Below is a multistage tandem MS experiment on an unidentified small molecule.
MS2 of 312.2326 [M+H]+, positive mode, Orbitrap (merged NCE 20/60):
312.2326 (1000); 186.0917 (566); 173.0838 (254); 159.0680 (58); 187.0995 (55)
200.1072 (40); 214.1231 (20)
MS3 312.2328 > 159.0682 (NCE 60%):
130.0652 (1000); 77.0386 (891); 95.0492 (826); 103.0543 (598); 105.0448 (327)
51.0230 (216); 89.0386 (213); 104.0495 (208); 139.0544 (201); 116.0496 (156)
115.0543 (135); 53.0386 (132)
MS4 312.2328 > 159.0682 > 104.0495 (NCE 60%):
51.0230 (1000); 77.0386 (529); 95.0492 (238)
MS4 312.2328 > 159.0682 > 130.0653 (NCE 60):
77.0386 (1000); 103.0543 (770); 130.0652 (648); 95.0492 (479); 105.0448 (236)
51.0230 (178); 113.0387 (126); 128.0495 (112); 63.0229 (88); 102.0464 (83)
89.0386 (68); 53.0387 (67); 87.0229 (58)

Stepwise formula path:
C21H30NO+ -(C11H21)-> C10H9NO+ -(CHO)-> C9H8N+
What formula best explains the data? C21H29NO
Assign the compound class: Quinolones and derivatives
What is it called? (Z)-1-Methyl-2-(undec-6-enyl)quinolin-4(1H)-one
Suggested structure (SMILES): CCCCC=CCCCCCc1cc(=O)c2ccccc2n1C
